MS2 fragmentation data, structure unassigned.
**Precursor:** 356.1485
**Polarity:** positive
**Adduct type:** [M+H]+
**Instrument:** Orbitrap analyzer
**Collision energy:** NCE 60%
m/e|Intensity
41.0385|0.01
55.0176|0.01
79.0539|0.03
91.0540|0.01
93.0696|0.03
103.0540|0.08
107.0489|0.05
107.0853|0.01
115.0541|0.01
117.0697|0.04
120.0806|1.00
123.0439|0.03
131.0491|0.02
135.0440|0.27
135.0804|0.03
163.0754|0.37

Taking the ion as [M+H]+, the neutral mass is 356.1485 - 1.0073 = 355.1412 Da.
Got 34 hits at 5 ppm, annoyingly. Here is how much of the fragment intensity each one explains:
C15H22ClN5O3 +0.3 ppm, 100%
C14H22N5O4P +0.8 ppm, 100%
C20H21NO5 -2.1 ppm, 100%
C13H18FN7O4 +2.2 ppm, 100%
C13H21N7O3S -4.0 ppm, 100%
Coverage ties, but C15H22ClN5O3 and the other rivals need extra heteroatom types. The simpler C20H21NO5 is right (-2.1 ppm; RDBE 11).
Fragment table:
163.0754 C10H11O2+, loss of C10H11NO3
135.0440 C8H7O2+, loss of C12H15NO3
120.0806 C8H10N+, loss of C12H12O5; phenylalanine immonium
107.0489 C7H7O+, loss of C13H15NO4; hydroxybenzyl
103.0540 C8H7+, loss of C12H15NO5
Give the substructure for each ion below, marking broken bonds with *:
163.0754 *Cc1ccc2c(c1)OCCCO2
120.0806 *NC(*)Cc1ccccc1
103.0540 *C(*)Cc1ccccc1
What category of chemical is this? Organic acids and derivatives / Carboxylic acids and derivatives
Spectrum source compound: O=C(Cc1ccc2c(c1)OCCCO2)NC(Cc1ccccc1)C(=O)O, C20H21NO5.
